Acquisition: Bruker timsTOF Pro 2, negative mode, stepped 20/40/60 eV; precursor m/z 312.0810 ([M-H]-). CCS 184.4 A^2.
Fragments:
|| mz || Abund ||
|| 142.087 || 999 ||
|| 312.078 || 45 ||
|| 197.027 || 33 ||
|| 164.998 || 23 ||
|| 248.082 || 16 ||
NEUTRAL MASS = 313.0881
FORMULA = C15H17ClFNO3
SMILES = CC1CCC(C(=O)O)CN1C(=O)Cc1c(F)cccc1Cl
